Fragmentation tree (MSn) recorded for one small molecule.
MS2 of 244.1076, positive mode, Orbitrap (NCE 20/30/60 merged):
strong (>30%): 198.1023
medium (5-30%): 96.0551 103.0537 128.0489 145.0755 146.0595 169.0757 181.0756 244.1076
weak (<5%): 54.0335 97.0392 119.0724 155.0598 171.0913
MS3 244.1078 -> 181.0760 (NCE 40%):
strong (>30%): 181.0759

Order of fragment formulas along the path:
C13H14N3O2+ -(CH5NO2)-> C12H9N2+
Adduct	[M+H]+
Formula	C13H13N3O2
Smiles	O=C(O)C(Cc1ccccc1)Nc1ncccn1
Name	(2S)-3-phenyl-2-[(pyrimidin-2-yl)amino]propanoic acid
